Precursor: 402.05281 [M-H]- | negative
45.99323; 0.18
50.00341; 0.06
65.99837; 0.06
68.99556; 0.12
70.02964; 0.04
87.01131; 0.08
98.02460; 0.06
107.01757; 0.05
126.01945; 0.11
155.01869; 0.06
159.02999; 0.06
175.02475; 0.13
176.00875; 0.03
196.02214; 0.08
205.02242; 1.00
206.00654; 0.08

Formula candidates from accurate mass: C13H11F6N3O5 (-0.5 ppm), C9H10F5N9O2S (+0.6 ppm), C12H12F3N9S2 (-2.1 ppm), C10H21ClF3N3O4S2 (-3.3 ppm); 110 CHNOPSFCl formulas within 5 ppm
Provide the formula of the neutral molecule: C13H11F6N3O5
Note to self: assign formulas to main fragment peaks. 196.02214 C6H5F3NO3-, 175.02475 C7H4F3NO-, 155.01869 C7H3F2NO-, 126.01945 C5H4NO3-, 98.02460 C4H4NO2-, 87.01131 C6HN-, 68.99556 CF3-, 45.99323 NO2-
Structure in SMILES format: CC(O)(CNC(=O)C(F)(F)F)C(=O)Nc1ccc([N+](=O)[O-])c(C(F)(F)F)c1
Title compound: Topilutamide
MS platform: Orbitrap ID-X, MSn scans merged into one pseudo-MS2
Energy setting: NCE 20/30/40/60 merged
